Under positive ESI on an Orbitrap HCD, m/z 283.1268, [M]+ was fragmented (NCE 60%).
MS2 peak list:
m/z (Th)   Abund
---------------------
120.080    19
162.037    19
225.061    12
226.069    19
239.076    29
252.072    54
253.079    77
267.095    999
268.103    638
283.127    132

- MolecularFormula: C17H19N2S+
- Tentative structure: Cc1ccc2c(c1)sc(-c1ccc(N(C)C)cc1)[n+]2C
